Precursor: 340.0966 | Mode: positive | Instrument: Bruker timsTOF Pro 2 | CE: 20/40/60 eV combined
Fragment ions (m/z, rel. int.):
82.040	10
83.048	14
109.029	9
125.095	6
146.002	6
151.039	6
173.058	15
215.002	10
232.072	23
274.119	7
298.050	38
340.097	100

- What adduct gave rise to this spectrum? [M+H]+
- What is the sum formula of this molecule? C14H17N3O5S
- Translate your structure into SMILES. CC(C)n1ccc(NS(=O)(=O)c2ccc(OCC(=O)O)cc2)n1
- Structure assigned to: 2-(4-{[1-(propan-2-yl)-1H-pyrazol-3-yl]sulfamoyl}phenoxy)acetic acid
